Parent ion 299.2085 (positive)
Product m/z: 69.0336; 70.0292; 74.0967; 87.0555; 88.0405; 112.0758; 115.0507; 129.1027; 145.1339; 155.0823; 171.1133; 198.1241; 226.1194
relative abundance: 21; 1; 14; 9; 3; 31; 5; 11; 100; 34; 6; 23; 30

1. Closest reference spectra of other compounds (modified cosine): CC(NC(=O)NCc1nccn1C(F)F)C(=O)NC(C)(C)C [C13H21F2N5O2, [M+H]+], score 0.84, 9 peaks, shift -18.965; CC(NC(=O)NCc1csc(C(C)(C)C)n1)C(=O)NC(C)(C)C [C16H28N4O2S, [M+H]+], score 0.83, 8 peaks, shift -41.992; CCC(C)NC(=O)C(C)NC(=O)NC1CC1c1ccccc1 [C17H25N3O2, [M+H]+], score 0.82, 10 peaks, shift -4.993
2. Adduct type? [M+H]+
3. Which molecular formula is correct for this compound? C14H26N4O3
4. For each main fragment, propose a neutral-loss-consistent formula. 226.1194 C10H16N3O3+, 198.1241 C9H16N3O2+, 155.0823 C7H11N2O2+, 145.1339 C7H17N2O+, 112.0758 C6H10NO+
5. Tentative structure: CCC(C)NC(=O)C(C)NC(=O)NCCNC(=O)C1CC1
6. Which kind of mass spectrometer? Bruker timsTOF Pro 2
7. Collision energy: stepped 20/40/60 eV
8. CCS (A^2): 176.8
